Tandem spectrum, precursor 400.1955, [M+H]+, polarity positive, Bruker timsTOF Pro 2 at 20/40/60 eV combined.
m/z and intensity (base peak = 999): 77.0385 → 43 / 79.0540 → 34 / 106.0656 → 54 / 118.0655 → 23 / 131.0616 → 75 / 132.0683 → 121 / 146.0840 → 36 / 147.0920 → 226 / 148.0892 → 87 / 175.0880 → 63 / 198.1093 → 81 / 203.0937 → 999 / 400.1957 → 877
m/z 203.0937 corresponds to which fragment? C10H11N4O+
Diagnostic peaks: 77.0385 = phenyl
Candidate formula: C21H23F2N5O
Functional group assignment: amide; benzene ring; pyrrolidine; pyrazole; aryl fluoride
Structure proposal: Cc1nn(C)c(C)c1-c1cc(C(=O)N2CCCC2Cc2cc(F)ccc2F)[nH]n1
